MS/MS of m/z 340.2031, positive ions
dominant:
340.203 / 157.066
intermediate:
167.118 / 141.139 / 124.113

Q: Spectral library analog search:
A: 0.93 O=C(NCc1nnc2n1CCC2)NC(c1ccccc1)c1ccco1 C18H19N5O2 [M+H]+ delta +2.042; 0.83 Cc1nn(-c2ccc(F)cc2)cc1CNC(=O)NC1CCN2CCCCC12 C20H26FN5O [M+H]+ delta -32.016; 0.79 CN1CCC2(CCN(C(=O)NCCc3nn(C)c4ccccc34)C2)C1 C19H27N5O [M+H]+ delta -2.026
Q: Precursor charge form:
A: [M+H]+
Q: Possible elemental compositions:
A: C14H31Cl2N5 (+0.5 ppm), C10H26FN9OS (-2.0 ppm), C14H27F2N3O4 (-3.4 ppm), C20H25N3O2 (+3.4 ppm), C15H26ClN7 (+5.9 ppm); 28 CHNOPSFCl formulas within 10 ppm
Q: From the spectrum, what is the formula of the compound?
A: C20H25N3O2
Q: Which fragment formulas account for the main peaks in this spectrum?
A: 167.118 C9H15N2O+, 157.066 C11H9O+, 141.139 C8H17N2+, 124.113 C8H14N+
Q: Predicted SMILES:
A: c1ccc(C(NC(=O)NC2CCN(C3CC3)CC2)c2ccccc2)o1
Q: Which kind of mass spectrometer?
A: Bruker timsTOF Pro 2
Q: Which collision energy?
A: 20 eV
Q: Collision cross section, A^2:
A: 184.6
